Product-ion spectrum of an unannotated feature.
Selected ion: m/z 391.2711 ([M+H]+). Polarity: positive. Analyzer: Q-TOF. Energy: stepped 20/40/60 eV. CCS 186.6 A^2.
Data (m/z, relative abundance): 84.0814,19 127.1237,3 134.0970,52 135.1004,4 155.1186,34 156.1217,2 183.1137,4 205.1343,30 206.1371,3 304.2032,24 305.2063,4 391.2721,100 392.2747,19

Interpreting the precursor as [M+H]+ gives M = 391.2711 - 1.0073, i.e. 390.2638 Da.
Got 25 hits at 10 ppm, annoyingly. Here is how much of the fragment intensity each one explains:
C21H34N4O3 +1.9 ppm, 84%
C15H35N8O2P +4.5 ppm, 70%
C14H31FN10O2 +5.8 ppm, 70%
C26H34N2O -8.4 ppm, 70%
C17H30N10O +8.8 ppm, 70%
Evidence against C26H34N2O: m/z 183.1137 is matched only by C9H15N2O2+ from C21H34N4O3.
Fragments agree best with C21H34N4O3, which has 7 rings plus double bonds and a +1.9 ppm error.
Explaining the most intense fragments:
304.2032 C17H26N3O2+, loss of morpholine (C4H9NO)
205.1343 C12H17N2O+, loss of C9H18N2O2
183.1137 C9H15N2O2+, loss of C12H20N2O
155.1186 C8H15N2O+, loss of C13H20N2O2
134.0970 C9H12N+, loss of C12H23N3O3
84.0814 C5H10N+, loss of C16H25N3O3
Product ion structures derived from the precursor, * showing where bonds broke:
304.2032 *C(C)(C)CNC(=O)CN(C)CC(=O)Nc1cccc(C)c1C
205.1343 *CN(C)CC(=O)Nc1cccc(C)c1C
183.1137 *C(=O)NCC(C)(C)N1CCOCC1
155.1186 *NCC(C)(C)N1CCOCC1
Name: 2-({[(2,3-dimethylphenyl)carbamoyl]methyl}(methyl)amino)-N-[2-methyl-2-(morpholin-4-yl)propyl]acetamide; Formula: C21H34N4O3; SMILES: Cc1cccc(NC(=O)CN(C)CC(=O)NCC(C)(C)N2CCOCC2)c1C
